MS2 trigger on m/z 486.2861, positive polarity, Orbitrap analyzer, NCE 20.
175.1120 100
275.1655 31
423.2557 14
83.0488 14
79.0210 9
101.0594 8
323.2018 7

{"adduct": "[M+NH4]+", "neutral_mass": "468.2512", "candidate_formulas": "C22H42Cl2N2O4 (+0.2 ppm), C26H36ClF3N2 (+0.8 ppm), C20H38ClFN4O5 (+1.7 ppm), C28H36O6 (+2.3 ppm); 67 CHNOPSFCl formulas within 5 ppm", "formula": "C28H36O6", "class": "Benzenoids > Benzene and substituted derivatives > Diphenylmethanes", "smiles": "C1CCCCC1(c1ccc(OC(C)(CC)C(=O)O)cc1)c1ccc(OC(C)(CC)C(=O)O)cc1", "name": "clinofibrate"}
